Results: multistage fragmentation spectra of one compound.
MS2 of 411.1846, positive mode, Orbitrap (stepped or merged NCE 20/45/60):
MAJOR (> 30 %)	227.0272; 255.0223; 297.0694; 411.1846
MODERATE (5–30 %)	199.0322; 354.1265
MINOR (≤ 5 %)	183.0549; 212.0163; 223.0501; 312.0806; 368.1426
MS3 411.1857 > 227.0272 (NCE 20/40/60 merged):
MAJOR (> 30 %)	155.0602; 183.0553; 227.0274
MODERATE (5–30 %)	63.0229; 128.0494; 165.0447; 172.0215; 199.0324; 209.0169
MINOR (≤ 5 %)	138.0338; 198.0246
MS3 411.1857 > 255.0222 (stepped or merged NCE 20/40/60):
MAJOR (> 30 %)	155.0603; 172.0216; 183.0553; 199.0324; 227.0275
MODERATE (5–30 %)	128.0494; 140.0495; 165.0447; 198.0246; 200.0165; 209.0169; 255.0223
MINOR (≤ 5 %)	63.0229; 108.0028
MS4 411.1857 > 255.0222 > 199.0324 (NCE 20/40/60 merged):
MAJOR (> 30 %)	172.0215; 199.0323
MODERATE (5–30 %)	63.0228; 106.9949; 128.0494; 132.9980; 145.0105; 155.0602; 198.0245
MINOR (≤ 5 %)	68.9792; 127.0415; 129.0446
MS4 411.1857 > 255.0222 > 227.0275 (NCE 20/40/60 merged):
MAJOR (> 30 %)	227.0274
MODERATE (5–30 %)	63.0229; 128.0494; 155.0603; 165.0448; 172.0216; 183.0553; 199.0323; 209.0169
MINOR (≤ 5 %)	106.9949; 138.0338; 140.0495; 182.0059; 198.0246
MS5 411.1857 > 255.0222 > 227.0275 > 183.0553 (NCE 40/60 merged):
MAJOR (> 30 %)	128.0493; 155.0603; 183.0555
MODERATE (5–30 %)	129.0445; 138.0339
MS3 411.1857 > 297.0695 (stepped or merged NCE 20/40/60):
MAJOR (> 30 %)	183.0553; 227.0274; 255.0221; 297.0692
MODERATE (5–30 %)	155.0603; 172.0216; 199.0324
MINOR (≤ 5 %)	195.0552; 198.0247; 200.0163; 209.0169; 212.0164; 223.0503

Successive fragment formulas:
C22H27N4O2S+ -(C10H20N2O)-> C12H7N2OS+
C22H27N4O2S+ -(C9H20N2)-> C13H7N2O2S+ -(C2O2)-> C11H7N2S+
C22H27N4O2S+ -(C9H20N2)-> C13H7N2O2S+ -(CO)-> C12H7N2OS+ -(CS)-> C11H7N2O+
C22H27N4O2S+ -(C6H14N2)-> C16H13N2O2S+
adduct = [M+H]+
formula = C22H26N4O2S
smiles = CC(C)N1C(=O)c2cccnc2Sc2cc(C(=O)N3CCCN(C)CC3)ccc21
